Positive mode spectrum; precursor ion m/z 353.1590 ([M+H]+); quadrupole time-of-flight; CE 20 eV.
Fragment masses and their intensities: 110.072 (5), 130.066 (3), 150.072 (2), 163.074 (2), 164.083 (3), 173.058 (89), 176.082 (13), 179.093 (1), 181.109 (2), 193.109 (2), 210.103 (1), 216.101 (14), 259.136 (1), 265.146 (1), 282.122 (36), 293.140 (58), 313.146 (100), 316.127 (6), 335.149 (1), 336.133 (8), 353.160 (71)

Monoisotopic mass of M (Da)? 352.1511. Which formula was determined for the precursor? C17H20F3N4O+. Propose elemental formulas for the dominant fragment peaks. 313.146 C17H18FN4O+; 293.140 C17H17N4O+; 173.058 C9H8F3+. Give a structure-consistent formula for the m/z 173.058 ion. C9H8F3+. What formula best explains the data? C17H19F3N4O. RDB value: 9. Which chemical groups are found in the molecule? lactam; secondary amine; benzene ring; pyrazole; trifluoromethyl. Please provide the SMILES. Cc1cc(C(F)(F)F)ccc1CNC1CCN(c2cnn(C)c2)C1=O. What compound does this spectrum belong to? 1-(1-methyl-1H-pyrazol-4-yl)-3-({[2-methyl-4-(trifluoromethyl)phenyl]methyl}amino)pyrrolidin-2-one.
